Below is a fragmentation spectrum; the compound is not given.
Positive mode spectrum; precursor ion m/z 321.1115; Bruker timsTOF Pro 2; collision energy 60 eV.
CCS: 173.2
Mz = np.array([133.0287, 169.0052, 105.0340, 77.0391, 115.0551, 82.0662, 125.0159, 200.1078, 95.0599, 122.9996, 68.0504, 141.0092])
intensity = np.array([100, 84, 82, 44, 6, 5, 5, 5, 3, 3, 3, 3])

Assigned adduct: [M+H]+. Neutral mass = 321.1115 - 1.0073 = 320.1042 Da.
A 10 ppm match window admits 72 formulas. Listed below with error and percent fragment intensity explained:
C15H17ClN4O2 +0.7 ppm, 100%
C10H14F2N6O4 -0.7 ppm, 100%
C14H17N4O3P +1.2 ppm, 100%
The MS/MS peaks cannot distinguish C15H17ClN4O2 from C10H14F2N6O4. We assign C15H17ClN4O2 (+0.7 ppm error, RDBE 9).
Assign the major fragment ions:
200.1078 C13H14NO+, loss of C2H4ClN3O
169.0052 C8H6ClO2+, loss of C7H12N4
133.0287 C8H5O2+, loss of C7H13ClN4
125.0159 C7H6Cl+, loss of C8H12N4O2; chlorobenzyl
122.9996 C7H4Cl+, loss of C8H14N4O2
105.0340 C7H5O+, loss of C8H13ClN4O; benzoyl
95.0599 C5H7N2+, loss of C10H11ClN2O2
82.0662 C5H8N+, loss of C10H10ClN3O2
77.0391 C6H5+, loss of C9H13ClN4O2; phenyl
Identity: 2-chloro-3-{[3-(1H-1,2,3-triazol-1-yl)piperidin-1-yl]methyl}benzoic acid, C15H17ClN4O2, structure O=C(O)c1cccc(CN2CCCC(n3ccnn3)C2)c1Cl.
